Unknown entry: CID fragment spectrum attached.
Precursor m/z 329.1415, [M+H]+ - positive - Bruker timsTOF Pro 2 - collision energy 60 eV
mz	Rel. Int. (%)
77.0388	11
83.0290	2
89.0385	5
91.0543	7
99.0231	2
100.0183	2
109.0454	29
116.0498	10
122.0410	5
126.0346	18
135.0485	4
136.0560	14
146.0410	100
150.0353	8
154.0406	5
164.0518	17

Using [M+H]+, the arithmetic 329.1415 - 1.0073 gives 328.1342 Da for M.
Taking C17H17FN4O2 from the 51 candidates at 10 ppm (+2.0 ppm error, RDBE 11).
Key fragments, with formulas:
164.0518 C9H7FNO+, loss of C8H11N3O
150.0353 C8H5FNO+, loss of C9H13N3O
146.0410 C9H5FN+, loss of C8H13N3O2
136.0560 C8H7FN+, loss of C9H11N3O2
122.0410 C7H5FN+, loss of C10H13N3O2
116.0498 C8H6N+, loss of C9H12FN3O2
109.0454 C7H6F+, loss of C10H12N4O2; fluorobenzyl
91.0543 C7H7+, loss of C10H11FN4O2; benzyl/tropylium
77.0388 C6H5+, loss of C11H13FN4O2; phenyl
Substructures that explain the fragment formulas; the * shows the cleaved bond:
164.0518 *CC1C(=O)Nc2c(F)cccc21
150.0353 *C1C(=O)Nc2c(F)cccc21
Everything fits C(=O)(CC1C(=O)Nc2c(F)cccc21)NCCC1(CCC#C)N=N1, a C17H17FN4O2 molecule.
Stereo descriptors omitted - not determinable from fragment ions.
